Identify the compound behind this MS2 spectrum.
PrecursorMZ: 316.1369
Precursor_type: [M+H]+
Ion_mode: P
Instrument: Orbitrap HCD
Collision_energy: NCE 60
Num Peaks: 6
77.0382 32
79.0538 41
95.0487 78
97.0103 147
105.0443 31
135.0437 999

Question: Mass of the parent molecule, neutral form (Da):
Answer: 315.1293
Question: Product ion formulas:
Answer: 135.0437 C8H7O2+; 97.0103 C5H5S+; 95.0487 C6H7O+; 79.0538 C6H7+; 77.0382 C6H5+
Question: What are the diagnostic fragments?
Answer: 135.0437 = methylenedioxybenzyl or methoxybenzoyl, 77.0382 = phenyl
Question: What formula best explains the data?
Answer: C18H21NO2S
Question: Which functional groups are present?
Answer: amide; methoxy; benzene ring; thiophene
Question: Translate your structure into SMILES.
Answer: COc1ccccc1C(=O)NCC1(c2ccsc2)CCCC1
